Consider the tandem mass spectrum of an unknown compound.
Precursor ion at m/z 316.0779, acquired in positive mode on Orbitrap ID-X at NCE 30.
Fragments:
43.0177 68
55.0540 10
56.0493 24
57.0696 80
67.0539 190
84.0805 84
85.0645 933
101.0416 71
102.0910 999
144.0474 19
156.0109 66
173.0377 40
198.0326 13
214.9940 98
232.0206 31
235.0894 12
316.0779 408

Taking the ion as [M+H]+, the neutral mass is 316.0779 - 1.0073 = 315.0706 Da.
We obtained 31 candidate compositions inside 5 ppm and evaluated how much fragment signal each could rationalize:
C10H19FNO5PS +0.2 ppm, 100%
C7H18ClN7OS2 +1.1 ppm, 100%
C12H17N3O3S2 -1.6 ppm, 100%
C10H11F2N7OS -2.4 ppm, 100%
Equal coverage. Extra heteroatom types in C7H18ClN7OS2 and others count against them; C12H17N3O3S2 stands (-1.6 ppm, RDBE 6).
Given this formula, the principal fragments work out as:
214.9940 C7H7N2O2S2+, loss of C5H11NO
102.0910 C5H12NO+, loss of C7H6N2O2S2
85.0645 C5H9O+, loss of C7H9N3O2S2
84.0805 C5H10N+, loss of C7H8N2O3S2
67.0539 C5H7+, loss of C7H11N3O3S2
Result: 4-({[(tetrahydro-2-furanylmethyl)amino]carbothioyl}amino)benzenesulfonamide | C12H17N3O3S2 | NS(=O)(=O)c1ccc(NC(=S)NCC2CCCO2)cc1
